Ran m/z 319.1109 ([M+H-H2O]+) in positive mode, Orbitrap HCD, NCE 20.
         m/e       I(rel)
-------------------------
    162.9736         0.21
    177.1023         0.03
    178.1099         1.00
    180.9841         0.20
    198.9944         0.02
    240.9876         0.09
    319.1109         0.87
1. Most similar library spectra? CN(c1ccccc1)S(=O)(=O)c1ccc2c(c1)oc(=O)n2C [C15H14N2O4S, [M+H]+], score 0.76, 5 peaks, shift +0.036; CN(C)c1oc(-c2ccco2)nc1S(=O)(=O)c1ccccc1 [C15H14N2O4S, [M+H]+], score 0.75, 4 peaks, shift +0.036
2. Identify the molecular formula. C16H20N2O4S
3. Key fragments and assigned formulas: 178.1099 C10H14N2O+
4. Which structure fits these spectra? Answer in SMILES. O=S(=O)(c1ccccc1)N1CCN(CC(O)c2ccco2)CC1
